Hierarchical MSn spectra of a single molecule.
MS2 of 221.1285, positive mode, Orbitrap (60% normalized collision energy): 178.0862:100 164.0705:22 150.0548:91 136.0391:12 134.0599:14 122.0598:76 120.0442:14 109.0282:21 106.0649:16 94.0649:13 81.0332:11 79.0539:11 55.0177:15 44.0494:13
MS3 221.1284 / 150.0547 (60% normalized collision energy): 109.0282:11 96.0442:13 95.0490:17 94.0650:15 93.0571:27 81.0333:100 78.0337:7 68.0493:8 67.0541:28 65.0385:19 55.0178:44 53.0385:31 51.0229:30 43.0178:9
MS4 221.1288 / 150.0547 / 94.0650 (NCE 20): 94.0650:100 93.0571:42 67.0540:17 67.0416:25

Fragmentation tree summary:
C12H17N2O2+, minus C4H9N gives C8H8NO2+, minus C2O2 gives C6H8N+
Adduct: [M+H]+
Formula: C12H16N2O2
Class: Diazinanes / Piperazines
Smiles: c1cc2c(c(N3CCNCC3)c1)OCCO2
Name: Eltoprazine
